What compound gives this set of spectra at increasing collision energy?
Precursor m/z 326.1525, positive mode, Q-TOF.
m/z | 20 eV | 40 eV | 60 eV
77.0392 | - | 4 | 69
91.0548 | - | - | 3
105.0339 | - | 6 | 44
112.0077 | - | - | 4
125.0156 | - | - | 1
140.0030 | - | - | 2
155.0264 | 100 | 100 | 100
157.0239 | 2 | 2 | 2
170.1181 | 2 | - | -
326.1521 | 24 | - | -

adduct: [M+H]+
fragments: 155.0264 C8H8ClO+; 105.0339 C7H5O+; 77.0392 C6H5+
formula: C17H24ClNO3
smiles: COc1ccc(CN2CCOCC2C2CCCC2O)cc1Cl
name: 2-{4-[(3-chloro-4-methoxyphenyl)methyl]morpholin-3-yl}cyclopentan-1-ol
